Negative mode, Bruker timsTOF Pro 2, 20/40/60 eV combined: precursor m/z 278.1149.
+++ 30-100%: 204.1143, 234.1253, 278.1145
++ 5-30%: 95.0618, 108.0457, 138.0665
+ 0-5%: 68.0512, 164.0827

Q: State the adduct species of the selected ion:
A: [M-H]-
Q: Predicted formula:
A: C13H17N3O4
Q: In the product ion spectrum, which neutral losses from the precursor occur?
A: CO2 (carbon dioxide) to 234.1253
Q: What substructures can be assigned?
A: carboxylic acid, amide, pyrrolidine, pyrazole
Q: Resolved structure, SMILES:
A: Cc1cnn(C)c1C(=O)N1CC2COCC2(C(=O)O)C1
